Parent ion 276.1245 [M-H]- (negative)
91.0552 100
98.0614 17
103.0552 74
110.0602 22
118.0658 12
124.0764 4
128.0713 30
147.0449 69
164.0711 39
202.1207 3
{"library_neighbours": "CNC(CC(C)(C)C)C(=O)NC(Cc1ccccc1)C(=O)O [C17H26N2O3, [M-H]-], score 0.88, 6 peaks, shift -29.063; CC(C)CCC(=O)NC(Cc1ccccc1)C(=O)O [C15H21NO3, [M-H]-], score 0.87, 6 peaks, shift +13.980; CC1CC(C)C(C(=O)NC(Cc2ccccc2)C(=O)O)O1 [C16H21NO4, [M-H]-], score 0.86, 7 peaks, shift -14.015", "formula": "C15H19NO4", "smiles": "O=C(NC(Cc1ccccc1)C(=O)O)C1CCOCC1", "instrument": "Bruker timsTOF Pro 2", "collision_energy": "40 eV", "ccs": "167.9"}
